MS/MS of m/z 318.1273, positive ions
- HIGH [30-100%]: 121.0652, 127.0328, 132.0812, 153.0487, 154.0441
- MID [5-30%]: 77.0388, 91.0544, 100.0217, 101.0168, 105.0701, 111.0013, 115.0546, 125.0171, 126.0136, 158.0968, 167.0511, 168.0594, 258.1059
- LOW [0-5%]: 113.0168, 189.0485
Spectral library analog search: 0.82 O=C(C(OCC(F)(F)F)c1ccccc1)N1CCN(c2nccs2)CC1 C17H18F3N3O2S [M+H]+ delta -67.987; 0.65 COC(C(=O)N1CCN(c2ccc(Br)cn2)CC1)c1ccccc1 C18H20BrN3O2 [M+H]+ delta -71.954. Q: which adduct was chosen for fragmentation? [M+H]+. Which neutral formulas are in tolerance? C16H19N3O2S (+0.7 ppm), C11H22F2NO5P (-1.1 ppm), C12H22ClF2NO4 (-1.6 ppm), C11H22F3N3S2 (-2.2 ppm), C14H18F3N3S (+8.4 ppm); 49 CHNOPSFCl formulas within 10 ppm. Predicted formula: C16H19N3O2S. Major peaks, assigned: 154.0441 C6H8N3S+; 153.0487 C7H9N2S+; 132.0812 C9H10N+; 127.0328 C5H7N2S+; 121.0652 C8H9O+. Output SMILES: COC(C(=O)N1CCN(c2nccs2)CC1)c1ccccc1. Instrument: Bruker timsTOF Pro 2. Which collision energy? 40 eV. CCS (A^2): 169.6.
